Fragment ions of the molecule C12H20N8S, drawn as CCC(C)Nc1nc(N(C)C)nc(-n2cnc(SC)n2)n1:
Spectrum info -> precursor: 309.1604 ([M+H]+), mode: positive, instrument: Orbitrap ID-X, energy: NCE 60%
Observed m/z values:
5-30%: m/z 68.0241 [C2H2N3+] 89.0165 180.0992 226.0870
30-100%: m/z 71.0601 96.0554 138.0772 [C5H8N5+] 165.0882
